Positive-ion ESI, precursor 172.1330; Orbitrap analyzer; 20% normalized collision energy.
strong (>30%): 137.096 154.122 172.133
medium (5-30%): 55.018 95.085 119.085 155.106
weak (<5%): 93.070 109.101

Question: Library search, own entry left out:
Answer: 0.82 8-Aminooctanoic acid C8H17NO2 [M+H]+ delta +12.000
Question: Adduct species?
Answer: [M+H]+
Question: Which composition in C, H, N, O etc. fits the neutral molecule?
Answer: C9H17NO2
Question: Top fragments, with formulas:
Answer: 155.106 C9H15O2+; 154.122 C9H16NO+; 137.096 C9H13O+; 119.085 C9H11+; 109.101 C8H13+; 95.085 C7H11+; 55.018 C3H3O+
Question: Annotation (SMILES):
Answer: NCC1(CC(=O)O)CCCCC1
Question: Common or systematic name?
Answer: gabapentin
